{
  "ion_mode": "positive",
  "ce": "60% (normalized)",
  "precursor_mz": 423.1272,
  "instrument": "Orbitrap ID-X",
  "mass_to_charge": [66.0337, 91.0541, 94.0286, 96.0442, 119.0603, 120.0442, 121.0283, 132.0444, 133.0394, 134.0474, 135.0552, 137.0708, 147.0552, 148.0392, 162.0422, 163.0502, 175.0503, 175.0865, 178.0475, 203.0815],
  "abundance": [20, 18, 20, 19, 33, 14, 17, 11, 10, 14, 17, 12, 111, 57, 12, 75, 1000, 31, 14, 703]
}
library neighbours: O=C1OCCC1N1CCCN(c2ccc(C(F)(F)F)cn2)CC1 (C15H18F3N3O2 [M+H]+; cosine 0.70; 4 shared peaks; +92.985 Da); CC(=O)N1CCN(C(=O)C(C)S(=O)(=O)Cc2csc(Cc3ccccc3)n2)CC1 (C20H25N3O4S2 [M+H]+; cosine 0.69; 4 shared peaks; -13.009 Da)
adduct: [M+H]+
neutral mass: 422.1202
candidate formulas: C19H17F3N4O4 (-0.6 ppm), C11H21F3N6O6S (+0.9 ppm), C12H14F4N10O3 (+3.0 ppm), C11H24F2N6O5S2 (-4.4 ppm); 121 CHNOPSFCl formulas within 5 ppm
formula: C19H17F3N4O4
smiles: c1(NC(=O)NCCCn2nc(-c3ccco3)ccc2=O)ccc(OC(F)(F)F)cc1
